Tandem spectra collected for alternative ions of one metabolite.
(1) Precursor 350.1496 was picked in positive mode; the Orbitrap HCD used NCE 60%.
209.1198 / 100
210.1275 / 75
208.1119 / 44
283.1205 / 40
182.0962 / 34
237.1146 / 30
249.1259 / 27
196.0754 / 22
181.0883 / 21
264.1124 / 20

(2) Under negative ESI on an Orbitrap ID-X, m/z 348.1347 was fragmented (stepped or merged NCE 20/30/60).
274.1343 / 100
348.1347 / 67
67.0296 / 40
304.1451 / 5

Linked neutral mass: 349.1423 from 350.1496 as [M+H]+; 349.1420 from 348.1347 as [M-H]-
Empirical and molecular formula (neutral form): C20H19N3O3
Main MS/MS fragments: from the [M-H]- precursor, 304.1451 C19H18N3O-, 274.1343 C18H16N3-, 67.0296 C3H3N2-
Identify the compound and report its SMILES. O=C(O)C1CCOC1c1cncc(-c2cccc(Cn3cccn3)c2)c1
